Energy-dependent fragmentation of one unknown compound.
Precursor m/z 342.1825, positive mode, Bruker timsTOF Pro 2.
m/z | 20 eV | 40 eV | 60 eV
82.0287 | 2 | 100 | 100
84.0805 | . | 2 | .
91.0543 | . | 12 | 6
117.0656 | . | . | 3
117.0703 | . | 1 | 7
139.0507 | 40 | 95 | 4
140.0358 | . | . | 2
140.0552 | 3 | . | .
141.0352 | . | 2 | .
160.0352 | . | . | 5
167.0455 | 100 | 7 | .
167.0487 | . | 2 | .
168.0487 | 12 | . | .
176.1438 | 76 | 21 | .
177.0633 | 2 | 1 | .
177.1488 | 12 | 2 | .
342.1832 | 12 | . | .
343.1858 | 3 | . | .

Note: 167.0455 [C7H7N2O3+] is the top peak at low CE, replaced by 82.0287 [C4H4NO+] once the energy is high.
1. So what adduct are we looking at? [M+H]+
2. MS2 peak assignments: 176.1438 C12H18N+; 167.0455 C7H7N2O3+; 139.0507 C6H7N2O2+; 91.0543 C7H7+; 82.0287 C4H4NO+
3. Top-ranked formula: C19H23N3O3
4. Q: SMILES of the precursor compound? Cn1c(=O)ccn(CC(=O)N2CCCCC2Cc2ccccc2)c1=O
